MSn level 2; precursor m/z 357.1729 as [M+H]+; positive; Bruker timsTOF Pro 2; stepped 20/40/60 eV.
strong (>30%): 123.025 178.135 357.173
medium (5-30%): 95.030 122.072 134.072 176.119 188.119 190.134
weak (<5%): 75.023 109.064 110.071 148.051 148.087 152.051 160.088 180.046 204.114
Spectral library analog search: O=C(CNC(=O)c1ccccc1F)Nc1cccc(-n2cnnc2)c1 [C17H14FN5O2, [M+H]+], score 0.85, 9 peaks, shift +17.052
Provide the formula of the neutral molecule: C19H21FN4O2
Assigned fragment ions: 190.134 C11H16N3+; 123.025 C7H4FO+; 95.030 C6H4F+
Which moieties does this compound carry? amide, benzene ring, pyridine, piperidine, aryl fluoride
What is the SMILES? O=C(CNC(=O)c1ccc(F)cc1)Nc1ccc(N2CCCCC2)nc1
